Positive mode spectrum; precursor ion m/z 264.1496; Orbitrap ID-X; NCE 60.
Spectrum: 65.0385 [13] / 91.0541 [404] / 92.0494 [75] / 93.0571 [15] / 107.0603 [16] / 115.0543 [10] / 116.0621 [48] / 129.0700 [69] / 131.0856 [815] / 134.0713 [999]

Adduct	[M+H]+
Neutral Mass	263.1422
Precursor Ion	C17H18N3+
Fragments	134.0713 C7H8N3+, 131.0856 C10H11+, 91.0541 C7H7+
Diagnostic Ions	91.0541 = benzyl/tropylium
Formula	C17H17N3
Rdbe	11
Class	Tetralins
Groups	aniline nitrogen, benzene ring, imidazole
Smiles	c1ccc2c(c1)CCCC2Nc1nc2ccccc2[nH]1
